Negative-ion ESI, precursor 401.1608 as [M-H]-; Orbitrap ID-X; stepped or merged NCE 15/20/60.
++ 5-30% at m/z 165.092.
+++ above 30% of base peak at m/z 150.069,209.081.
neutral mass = 402.1679
formula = C22H26O7
fragments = 209.081 C11H13O4-, 165.092 C10H13O2-, 150.069 C9H10O2-
class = Depsides and depsidones
smiles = COc1c(C)c(O)c(C)c(C)c1C(=O)Oc1c(C)c(C)c(C(=O)O)c(OC)c1C
